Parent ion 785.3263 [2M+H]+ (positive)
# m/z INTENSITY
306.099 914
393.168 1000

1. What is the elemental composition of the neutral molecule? C20H20N6O3
2. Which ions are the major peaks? 393.168 C20H21N6O3+; 306.099 C16H12N5O2+
3. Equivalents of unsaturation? 14
4. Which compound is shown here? N-[4-methyl-3-(morpholine-4-carbonyl)phenyl]-2-(1H-1,2,4-triazol-1-yl)pyridine-4-carboxamide
5. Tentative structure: Cc1ccc(NC(=O)c2ccnc(-n3cncn3)c2)cc1C(=O)N1CCOCC1
6. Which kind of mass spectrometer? Bruker timsTOF Pro 2
7. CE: 40 eV
8. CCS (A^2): 266.0
